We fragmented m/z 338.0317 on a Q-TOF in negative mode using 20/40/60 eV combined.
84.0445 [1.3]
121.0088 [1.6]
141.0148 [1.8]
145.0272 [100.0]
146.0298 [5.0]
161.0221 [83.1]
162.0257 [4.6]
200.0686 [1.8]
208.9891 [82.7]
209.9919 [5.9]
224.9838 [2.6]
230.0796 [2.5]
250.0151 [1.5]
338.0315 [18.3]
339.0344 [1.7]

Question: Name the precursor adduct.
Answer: [M-H]-
Question: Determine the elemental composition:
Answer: C12H12F3NO5S
Question: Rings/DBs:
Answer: 6
Question: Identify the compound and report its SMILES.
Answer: O=C(O)C1COCCN1S(=O)(=O)c1ccc(C(F)(F)F)cc1
